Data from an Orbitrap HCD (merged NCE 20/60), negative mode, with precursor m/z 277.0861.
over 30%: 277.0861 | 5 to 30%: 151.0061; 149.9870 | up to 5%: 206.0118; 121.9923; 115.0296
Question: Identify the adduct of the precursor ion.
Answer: [M-H]-
Question: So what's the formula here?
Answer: C13H15ClN4O
Question: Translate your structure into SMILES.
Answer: C1CN(C(=O)c2n[nH]c3ccc(Cl)cc23)CCN1C
